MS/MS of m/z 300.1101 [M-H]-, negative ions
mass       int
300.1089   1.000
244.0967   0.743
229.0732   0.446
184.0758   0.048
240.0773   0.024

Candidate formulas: C10H20FNO8 (+0.3 ppm), C14H15N5O3 (-0.4 ppm), C9H18F3N5OS (-3.5 ppm), C11H16FN5O4 (-4.2 ppm), C11H21F2NO4S (+4.8 ppm); 17 CHNOPSFCl formulas within 5 ppm. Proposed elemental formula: C14H15N5O3. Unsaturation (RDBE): 10. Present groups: ester; methoxy; benzene ring. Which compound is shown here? methyl 7-(3-methoxyphenyl)-5-methyl-4,7-dihydrotetrazolo[1,5-a]pyrimidine-6-carboxylate. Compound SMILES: COC(=O)C1=C(C)Nc2nnnn2C1c1cccc(OC)c1. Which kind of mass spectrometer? Orbitrap ID-X. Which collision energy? 20% (normalized).
